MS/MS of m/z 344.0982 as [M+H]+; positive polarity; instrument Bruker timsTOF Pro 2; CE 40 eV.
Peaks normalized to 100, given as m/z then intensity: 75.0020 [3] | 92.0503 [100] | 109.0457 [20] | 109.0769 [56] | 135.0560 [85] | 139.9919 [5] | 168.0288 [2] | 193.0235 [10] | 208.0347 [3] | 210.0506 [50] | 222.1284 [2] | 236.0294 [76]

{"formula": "C16H14FN5OS", "smiles": "O=C(NCc1ccccn1)Nc1nnc(Cc2cccc(F)c2)s1"}
